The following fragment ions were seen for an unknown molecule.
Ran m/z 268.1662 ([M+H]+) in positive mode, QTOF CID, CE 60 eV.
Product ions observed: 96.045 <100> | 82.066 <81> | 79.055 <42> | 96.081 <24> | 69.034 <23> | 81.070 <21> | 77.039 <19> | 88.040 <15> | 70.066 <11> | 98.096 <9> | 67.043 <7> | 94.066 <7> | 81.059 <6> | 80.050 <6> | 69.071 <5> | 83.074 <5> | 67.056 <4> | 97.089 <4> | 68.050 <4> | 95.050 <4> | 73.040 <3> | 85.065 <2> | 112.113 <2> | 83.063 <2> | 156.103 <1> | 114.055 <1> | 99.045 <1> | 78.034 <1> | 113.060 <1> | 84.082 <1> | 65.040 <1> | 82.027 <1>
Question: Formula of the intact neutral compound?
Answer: C13H21N3O3
Question: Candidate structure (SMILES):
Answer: COC1(C)CCN(C(=O)NCc2ncoc2C)CC1
